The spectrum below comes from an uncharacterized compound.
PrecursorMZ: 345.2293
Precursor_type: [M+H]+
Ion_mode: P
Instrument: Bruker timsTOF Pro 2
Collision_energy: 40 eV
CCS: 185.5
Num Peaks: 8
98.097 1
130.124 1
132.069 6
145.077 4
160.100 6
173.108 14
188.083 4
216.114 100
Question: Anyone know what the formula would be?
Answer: C19H28N4O2
Question: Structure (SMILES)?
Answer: CCn1c(CCNC(=O)N2CCC(C)C(OC)C2)nc2ccccc21
